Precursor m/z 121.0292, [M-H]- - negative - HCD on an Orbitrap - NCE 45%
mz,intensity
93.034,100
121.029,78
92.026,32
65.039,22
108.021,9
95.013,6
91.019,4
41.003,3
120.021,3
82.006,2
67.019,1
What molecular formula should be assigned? C7H6O2. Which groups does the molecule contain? aldehyde, phenol, benzene ring. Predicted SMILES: c1ccc(C=O)cc1O. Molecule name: 3-hydroxybenzaldehyde.
